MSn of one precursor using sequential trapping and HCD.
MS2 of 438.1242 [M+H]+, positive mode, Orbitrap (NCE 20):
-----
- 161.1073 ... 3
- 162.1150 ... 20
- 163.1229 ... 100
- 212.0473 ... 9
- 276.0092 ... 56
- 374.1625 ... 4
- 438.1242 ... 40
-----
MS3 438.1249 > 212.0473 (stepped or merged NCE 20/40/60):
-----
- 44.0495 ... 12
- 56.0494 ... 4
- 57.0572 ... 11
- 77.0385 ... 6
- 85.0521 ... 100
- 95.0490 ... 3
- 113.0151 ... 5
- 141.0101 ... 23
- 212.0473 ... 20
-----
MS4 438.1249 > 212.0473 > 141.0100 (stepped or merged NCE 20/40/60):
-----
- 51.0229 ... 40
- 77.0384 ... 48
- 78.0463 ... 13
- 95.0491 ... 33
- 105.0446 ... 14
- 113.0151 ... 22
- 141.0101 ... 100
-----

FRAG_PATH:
C20H25ClN3O4S+ -(C10H14N2O2S)-> C10H11ClNO2+ -(C3H5NO)-> C7H6ClO+
FORMULA: C20H24ClN3O4S
SMILES: O=C(COc1ccc(Cl)cc1)NCCS(=O)(=O)N1CCN(c2ccccc2)CC1
